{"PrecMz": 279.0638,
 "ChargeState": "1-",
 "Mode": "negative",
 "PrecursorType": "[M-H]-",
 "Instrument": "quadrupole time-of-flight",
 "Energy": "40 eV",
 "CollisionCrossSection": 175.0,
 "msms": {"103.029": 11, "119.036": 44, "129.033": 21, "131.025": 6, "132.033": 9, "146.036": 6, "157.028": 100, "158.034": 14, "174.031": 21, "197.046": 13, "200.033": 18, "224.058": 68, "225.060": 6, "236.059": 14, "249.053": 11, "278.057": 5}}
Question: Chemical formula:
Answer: C13H8N6O2
Question: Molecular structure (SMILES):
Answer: O=c1[nH]c2cccc(-c3nc(-c4ccncn4)no3)c2[nH]1
